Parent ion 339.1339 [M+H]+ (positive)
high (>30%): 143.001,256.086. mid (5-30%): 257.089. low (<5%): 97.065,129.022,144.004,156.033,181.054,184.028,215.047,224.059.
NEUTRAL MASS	338.1258
FORMULA	C14H19ClN6O2
FRAGMENTS	256.086 C11H15ClN3O2+, 184.028 C7H7ClN3O+, 156.033 C6H7ClN3+, 143.001 C5H4ClN2O+
GROUPS	amide, methoxy, pyrrolidine, pyrazole, aryl chloride
SMILES	COC1CC(Cn2ccc(N)n2)N(C(=O)c2nn(C)cc2Cl)C1
INSTRUMENT	Bruker timsTOF Pro 2
COLLISION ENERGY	40 eV
CCS	177.3
